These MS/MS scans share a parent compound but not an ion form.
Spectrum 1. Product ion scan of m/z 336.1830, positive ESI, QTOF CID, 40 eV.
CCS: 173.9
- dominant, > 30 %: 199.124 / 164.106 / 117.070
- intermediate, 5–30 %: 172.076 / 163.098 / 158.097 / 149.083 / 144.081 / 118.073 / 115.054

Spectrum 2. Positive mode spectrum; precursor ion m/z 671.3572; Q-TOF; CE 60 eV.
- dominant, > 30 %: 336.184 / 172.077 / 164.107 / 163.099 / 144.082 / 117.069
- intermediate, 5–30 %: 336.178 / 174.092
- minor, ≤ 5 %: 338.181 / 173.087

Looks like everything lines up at 335.1757 from 336.1830 as [M+H]+; 335.1750 from 671.3572 as [2M+H]+ neutral.
Provide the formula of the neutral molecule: C19H21N5O. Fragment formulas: from the [M+H]+ precursor, 199.124 C13H15N2+, 172.076 C11H10NO+, 163.098 C8H11N4+, 149.083 C7H9N4+, 144.081 C10H10N+. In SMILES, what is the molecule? Cc1ccc(-c2nc(CN3CCn4c(nnc4C4CC4)C3)co2)cc1.
